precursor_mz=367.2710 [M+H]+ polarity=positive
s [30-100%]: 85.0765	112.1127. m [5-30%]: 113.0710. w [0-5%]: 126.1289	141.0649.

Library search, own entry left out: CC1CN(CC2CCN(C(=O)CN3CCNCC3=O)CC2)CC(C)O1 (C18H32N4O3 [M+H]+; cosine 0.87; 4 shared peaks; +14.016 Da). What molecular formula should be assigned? C19H34N4O3. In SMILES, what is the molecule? C1(C)CN(CCC2CCN(C(=O)CN3CCNCC3=O)CC2)CC(C)O1. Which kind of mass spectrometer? Bruker timsTOF Pro 2. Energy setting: 60 eV. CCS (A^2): 186.6.
